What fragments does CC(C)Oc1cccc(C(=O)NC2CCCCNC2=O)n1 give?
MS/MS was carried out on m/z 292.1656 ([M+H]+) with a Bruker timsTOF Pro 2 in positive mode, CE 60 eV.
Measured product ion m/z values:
121.0399/5.3 C6H5N2O+
103.0301/4.0 C6H3N2+
94.0295/33.2 C5H4NO+
84.0816/100.0 C5H10N+
66.0348/3.6 C4H4N+
Collision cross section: 174.8
